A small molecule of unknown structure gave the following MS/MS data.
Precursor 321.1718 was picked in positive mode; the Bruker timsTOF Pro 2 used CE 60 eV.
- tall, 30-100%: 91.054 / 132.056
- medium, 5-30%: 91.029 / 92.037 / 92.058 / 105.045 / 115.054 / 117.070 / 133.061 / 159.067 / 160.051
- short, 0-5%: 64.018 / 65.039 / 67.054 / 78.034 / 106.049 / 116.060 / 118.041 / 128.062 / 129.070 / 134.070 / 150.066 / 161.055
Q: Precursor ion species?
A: [M+H]+
Q: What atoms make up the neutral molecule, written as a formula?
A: C19H20N4O
Q: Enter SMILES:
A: Cc1nc2c(C(=O)NCC3(c4ccccc4)CCC3)ccnc2[nH]1
